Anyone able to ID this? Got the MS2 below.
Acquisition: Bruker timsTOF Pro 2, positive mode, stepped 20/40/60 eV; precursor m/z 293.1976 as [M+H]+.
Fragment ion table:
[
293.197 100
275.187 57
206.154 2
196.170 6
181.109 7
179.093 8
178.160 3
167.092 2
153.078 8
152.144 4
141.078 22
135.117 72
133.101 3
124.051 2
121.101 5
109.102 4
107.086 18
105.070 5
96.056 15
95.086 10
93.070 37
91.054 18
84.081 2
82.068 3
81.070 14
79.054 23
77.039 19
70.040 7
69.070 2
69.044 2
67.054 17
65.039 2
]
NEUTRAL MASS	292.1899
PRECURSOR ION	C15H25N4O2+
FRAGMENTS	275.187 C15H23N4O+, 141.078 C5H9N4O+, 135.117 C10H15+, 107.086 C8H11+, 93.070 C7H9+, 91.054 C7H7+, 79.054 C6H7+, 77.039 C6H5+
NEUTRAL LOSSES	H2O (water) to 275.187
FORMULA	C15H24N4O2
RDBE	6
GROUPS	amide
SMILES	CC(C(=O)NCC1CCC2(CCCCC2)O1)n1cncn1
